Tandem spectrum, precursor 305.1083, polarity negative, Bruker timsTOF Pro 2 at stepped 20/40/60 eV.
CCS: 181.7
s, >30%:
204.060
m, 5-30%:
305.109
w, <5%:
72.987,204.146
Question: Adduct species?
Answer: [M-H]-
Question: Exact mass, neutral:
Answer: 306.1150
Question: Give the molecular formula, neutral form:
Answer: C14H18N4O2S
Question: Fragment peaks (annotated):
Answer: 204.060 C10H10N3S-
Question: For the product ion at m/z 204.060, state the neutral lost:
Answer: C4H7NO2
Question: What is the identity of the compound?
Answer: 1-[5-(3,5-dimethylphenyl)-1,3,4-thiadiazol-2-yl]-3-[(2S)-1-hydroxypropan-2-yl]urea
Question: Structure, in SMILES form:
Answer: n1nc(NC(=O)NC(C)CO)sc1-c1cc(C)cc(C)c1
